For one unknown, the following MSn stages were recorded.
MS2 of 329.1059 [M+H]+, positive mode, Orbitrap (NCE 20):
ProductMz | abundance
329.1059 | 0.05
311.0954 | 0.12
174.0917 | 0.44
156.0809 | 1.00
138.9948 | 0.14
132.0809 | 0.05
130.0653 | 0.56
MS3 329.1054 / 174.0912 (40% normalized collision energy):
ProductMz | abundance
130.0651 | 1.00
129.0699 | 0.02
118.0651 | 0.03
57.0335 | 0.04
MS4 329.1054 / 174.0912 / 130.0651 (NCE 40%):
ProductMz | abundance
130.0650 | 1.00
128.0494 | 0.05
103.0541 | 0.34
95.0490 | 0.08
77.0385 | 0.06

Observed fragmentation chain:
C18H18ClN2O2+, minus C7H6ClNO gives C11H12NO+, minus C2H4O gives C9H8N+
formula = C18H17ClN2O2
smiles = O=C(NC(CO)Cc1c[nH]c2ccccc12)c1ccc(Cl)cc1
